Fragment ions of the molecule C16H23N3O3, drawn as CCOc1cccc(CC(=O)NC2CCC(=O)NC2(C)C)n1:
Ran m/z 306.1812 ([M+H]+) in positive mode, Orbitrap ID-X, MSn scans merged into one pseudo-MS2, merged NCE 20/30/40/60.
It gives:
x: [306.181, 288.171, 181.097, 164.071, 163.087, 154.086, 136.039, 135.055, 126.091, 126.055, 98.096, 84.081, 83.085, 81.033, 80.049, 72.081, 55.054, 55.018, 53.039]
intensity: [39, 47, 6, 46, 16, 52, 53, 34, 100, 57, 15, 8, 6, 11, 62, 8, 8, 41, 34]
